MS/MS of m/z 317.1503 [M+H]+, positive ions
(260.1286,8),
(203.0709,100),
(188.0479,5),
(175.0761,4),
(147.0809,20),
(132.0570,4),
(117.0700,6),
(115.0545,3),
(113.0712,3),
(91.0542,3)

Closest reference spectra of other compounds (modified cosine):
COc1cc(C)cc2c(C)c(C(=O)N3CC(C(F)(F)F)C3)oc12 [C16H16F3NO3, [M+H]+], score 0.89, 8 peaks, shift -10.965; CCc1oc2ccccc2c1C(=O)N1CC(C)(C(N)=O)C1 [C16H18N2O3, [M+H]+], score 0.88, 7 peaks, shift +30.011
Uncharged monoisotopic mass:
316.1423
Formula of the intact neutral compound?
C17H20N2O4
Write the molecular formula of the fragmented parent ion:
C17H21N2O4+
Formula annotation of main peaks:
260.1286 C15H18NO3+; 203.0709 C12H11O3+; 147.0809 C10H11O+
Report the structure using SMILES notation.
COc1cc(C)cc2c(C)c(C(=O)N3CC(=O)NC(C)C3)oc12
Which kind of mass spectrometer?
Bruker timsTOF Pro 2
Energy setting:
40 eV
Collision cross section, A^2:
177.4
